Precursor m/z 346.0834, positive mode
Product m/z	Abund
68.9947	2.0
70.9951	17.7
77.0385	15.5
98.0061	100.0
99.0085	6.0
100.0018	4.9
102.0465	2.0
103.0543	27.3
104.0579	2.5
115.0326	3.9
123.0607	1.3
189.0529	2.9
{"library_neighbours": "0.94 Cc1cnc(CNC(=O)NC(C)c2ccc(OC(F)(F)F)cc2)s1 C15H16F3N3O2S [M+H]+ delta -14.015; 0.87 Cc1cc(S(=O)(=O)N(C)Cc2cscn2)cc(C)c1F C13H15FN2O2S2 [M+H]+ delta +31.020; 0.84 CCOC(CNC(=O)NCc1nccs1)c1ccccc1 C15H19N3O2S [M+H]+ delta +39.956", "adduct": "[M+H]+", "candidate_formulas": "C14H14F3N3O2S (+0.7 ppm), C9H9F6N7O (-3.3 ppm), C13H19ClF3NO2S (-4.6 ppm); 95 CHNOPSFCl formulas within 10 ppm", "formula": "C14H14F3N3O2S", "groups": "urea; benzene ring; thiazole; trifluoromethyl", "smiles": "CC(NC(=O)NCc1cscn1)c1ccc(OC(F)(F)F)cc1", "instrument": "Bruker timsTOF Pro 2", "collision_energy": "60 eV", "ccs": "174.0"}
